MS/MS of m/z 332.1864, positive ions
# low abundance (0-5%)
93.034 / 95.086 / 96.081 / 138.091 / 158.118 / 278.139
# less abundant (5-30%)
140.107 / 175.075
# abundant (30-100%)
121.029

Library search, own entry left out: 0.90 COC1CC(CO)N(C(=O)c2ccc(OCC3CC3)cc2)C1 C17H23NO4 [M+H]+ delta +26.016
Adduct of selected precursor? [M+H]+
Formulas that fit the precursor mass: C12H22F5N5 (-1.2 ppm), C19H25NO4 (+2.3 ppm), C17H27F2NOS (+3.0 ppm), C20H26FNS (+6.4 ppm), C19H26ClN3 (-7.3 ppm); 26 CHNOPSFCl formulas within 10 ppm
What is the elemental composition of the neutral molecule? C19H25NO4
What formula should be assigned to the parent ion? C19H26NO4+
Loss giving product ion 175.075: C8H15NO2
Give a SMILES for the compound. O=C(O)CC1CCCN(C(=O)c2ccc(OCC3CC3)cc2)CC1
Instrument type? Bruker timsTOF Pro 2
Which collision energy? 40 eV
Collision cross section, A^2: 186.4
